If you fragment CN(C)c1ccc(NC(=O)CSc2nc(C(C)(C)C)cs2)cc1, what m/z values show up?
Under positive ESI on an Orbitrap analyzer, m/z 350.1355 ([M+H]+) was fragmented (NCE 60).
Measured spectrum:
102.9668:32 121.0758:9[C7H9N2+] 122.0836:17[C7H10N2+] 133.0520:9[C8H7NO+] 134.0837:11[C8H10N2+] 135.0915:16[C8H11N2+] 149.1072:100[C9H13N2+] 162.0787:50[C9H10N2O+] 177.1023:31[C10H13N2O+] 186.0407:51[C8H12NS2+] 194.0510:11[C9H10N2OS+] 214.0358:9[C9H12NOS2+]
